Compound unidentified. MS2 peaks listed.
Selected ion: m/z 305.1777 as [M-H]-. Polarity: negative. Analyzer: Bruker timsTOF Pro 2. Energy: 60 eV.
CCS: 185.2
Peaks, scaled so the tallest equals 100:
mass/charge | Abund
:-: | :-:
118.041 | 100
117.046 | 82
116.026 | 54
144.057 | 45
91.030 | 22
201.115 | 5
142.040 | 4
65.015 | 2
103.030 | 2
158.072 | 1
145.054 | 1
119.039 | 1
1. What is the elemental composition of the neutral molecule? C19H22N4
2. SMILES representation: Cc1ccccc1CN1CCC(Nc2ccc(C#N)cn2)CC1
